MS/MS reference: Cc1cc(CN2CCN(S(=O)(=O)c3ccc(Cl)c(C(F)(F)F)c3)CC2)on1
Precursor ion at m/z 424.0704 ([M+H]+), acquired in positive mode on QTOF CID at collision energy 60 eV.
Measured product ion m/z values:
# intense [30-100%]
83.060,85.076,96.045,97.076,139.087,341.034
# moderate [5-30%]
98.060,178.988
CCS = 196.1
